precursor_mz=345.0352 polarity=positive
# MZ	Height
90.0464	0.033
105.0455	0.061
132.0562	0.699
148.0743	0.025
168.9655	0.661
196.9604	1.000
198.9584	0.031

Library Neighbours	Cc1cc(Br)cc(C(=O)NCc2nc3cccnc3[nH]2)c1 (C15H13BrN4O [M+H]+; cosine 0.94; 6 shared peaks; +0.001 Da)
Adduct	[M+H]+
Neutral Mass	344.0273
Formula	C15H13BrN4O
Groups	amide; benzene ring; pyridine; imidazole; aryl bromide
Name	5-bromo-N-({3H-imidazo[4,5-b]pyridin-2-yl}methyl)-2-methylbenzamide
Smiles	Brc1ccc(C)c(C(=O)NCc2nc3cccnc3[nH]2)c1
Instrument	Bruker timsTOF Pro 2
Collision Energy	40 eV
Ccs	177.7
